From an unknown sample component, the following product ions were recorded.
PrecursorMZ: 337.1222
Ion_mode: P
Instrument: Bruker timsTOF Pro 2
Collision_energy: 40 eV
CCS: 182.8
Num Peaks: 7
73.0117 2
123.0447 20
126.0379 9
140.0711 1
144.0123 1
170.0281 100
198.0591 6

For [M+H]+ the neutral molecule weighs 337.1222 - 1.0073 = 336.1149.
77 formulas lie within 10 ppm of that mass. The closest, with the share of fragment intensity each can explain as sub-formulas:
C9H20N8O2S2 -0.4 ppm, 100%
C16H20N2O4S +1.6 ppm, 100%
C13H21FN2O5S -1.8 ppm, 100%
Product-ion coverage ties C16H20N2O4S with C9H20N8O2S2; formula assigned as C16H20N2O4S (+1.6 ppm, RDBE 8).
Explained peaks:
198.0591 C9H12NO2S+, loss of C7H9NO2
170.0281 C7H8NO2S+, loss of C9H13NO2
126.0379 C6H8NS+, loss of C10H13NO4
123.0447 C7H7O2+, loss of C9H14N2O2S
Candidate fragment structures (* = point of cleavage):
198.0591 *C(C)c1nc(C)c(C(=O)OCC)s1
170.0281 *c1nc(C)c(C(=O)OCC)s1
126.0379 *c1sc(C(*)C)nc1C
123.0447 *C(=O)c1ccc(CC)o1
Answer: ethyl 2-{1-[(5-ethylfuran-2-yl)formamido]ethyl}-4-methyl-1,3-thiazole-5-carboxylate; C16H20N2O4S; CCOC(=O)c1sc(C(C)NC(=O)c2ccc(CC)o2)nc1C
